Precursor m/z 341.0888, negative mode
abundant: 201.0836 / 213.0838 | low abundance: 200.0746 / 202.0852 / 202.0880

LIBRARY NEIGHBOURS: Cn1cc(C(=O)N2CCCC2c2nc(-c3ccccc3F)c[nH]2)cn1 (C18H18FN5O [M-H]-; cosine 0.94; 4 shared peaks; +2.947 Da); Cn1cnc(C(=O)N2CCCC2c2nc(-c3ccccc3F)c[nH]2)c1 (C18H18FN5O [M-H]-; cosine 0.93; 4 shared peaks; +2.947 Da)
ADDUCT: [M-H]-
FORMULA: C17H15FN4OS
FRAGMENTS: 213.0838 C13H10FN2-; 201.0836 C12H10FN2-
SMILES: c1(F)ccccc1-c1c[nH]c(C2CCCN2C(=O)c2cscn2)n1
INSTRUMENT: Bruker timsTOF Pro 2
COLLISION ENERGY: 40 eV
CCS: 179.5
